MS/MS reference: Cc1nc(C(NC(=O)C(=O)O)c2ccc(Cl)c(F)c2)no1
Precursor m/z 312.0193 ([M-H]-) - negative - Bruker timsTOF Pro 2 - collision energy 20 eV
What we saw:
strong (>30%): 83.0254 [C3H3N2O-] 226.0187 [C9H6ClFN3O-]
medium (5-30%): 183.0128 [C8H5ClFN2-] 208.9927 [C9H3ClFN2O-] 240.0347 [C10H8ClFN3O-]
weak (<5%): 156.0018 [C7H4ClFN-] 183.9991 [C8H4ClFNO-] 225.0247 [C10H7ClFN2O-] 312.0213 [C12H8ClFN3O4-]
